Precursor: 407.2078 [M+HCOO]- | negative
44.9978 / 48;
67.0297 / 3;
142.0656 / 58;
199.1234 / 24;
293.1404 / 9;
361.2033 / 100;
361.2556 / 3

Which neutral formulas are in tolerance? C14H27F5N4O (-2.5 ppm), C22H26N4O (-2.9 ppm), C15H31N4O4P (+3.6 ppm), C16H30F4O4 (+4.3 ppm), C22H31FOS (+4.5 ppm); 19 CHNOPSFCl formulas within 5 ppm. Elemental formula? C22H26N4O. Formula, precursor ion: C23H27N4O3-. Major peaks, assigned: 361.2033 C22H25N4O-, 199.1234 C13H15N2-, 142.0656 C10H8N-. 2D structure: O=C(c1ccnn1C1CCCC1)N1CCC(c2c[nH]c3ccccc23)CC1. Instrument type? Orbitrap ID-X. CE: stepped or merged NCE 15/20/60.
